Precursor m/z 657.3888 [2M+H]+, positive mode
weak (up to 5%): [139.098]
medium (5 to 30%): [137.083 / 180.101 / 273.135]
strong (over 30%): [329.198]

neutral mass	328.1899
formula	C18H24N4O2
precursor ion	C36H49N8O4+
fragments	329.198 C18H25N4O2+; 273.135 C14H17N4O2+; 137.083 C6H9N4+
groups	amide; benzene ring
smiles	Cc1nnc2n1CCN(C(=O)COc1ccccc1C(C)(C)C)C2
instrument	Bruker timsTOF Pro 2
collision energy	20/40/60 eV combined
ccs	254.5
